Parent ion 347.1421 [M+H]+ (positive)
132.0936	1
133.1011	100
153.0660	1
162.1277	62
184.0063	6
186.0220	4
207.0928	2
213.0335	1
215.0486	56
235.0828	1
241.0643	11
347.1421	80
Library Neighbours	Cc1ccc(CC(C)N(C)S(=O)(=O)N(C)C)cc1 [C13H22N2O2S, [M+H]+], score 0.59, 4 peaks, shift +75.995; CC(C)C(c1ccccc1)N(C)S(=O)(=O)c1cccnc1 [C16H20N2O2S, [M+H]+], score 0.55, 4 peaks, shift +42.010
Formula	C18H22N2O3S
Precursor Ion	C18H23N2O3S+
Fragments	241.0643 C10H13N2O3S+, 215.0486 C8H11N2O3S+, 184.0063 C7H6NO3S+, 162.1277 C11H16N+, 133.1011 C10H13+
Smiles	c1c(C)ccc(C)c1C(C)N(C)C(=O)c1ccc(S(C)(=O)=O)nc1
Instrument	Orbitrap ID-X
Collision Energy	NCE 20%
